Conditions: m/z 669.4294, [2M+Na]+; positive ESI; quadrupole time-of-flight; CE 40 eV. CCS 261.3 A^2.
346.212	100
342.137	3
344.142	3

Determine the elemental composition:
C17H29N3O3
